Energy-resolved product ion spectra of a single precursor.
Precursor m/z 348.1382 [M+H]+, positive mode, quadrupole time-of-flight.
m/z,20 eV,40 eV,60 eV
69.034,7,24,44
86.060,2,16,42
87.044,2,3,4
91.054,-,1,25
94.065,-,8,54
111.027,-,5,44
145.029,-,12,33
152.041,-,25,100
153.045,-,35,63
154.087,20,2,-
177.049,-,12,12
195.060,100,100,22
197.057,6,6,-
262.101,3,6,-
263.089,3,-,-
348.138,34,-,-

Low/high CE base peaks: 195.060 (C9H11N2OS+) / 152.041 (C7H8N2S+).
FORMULA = C17H21N3O3S
SMILES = c1(-c2csc(NC(=O)CCCNC(=O)C3CC3)n2)cc(C)oc1C
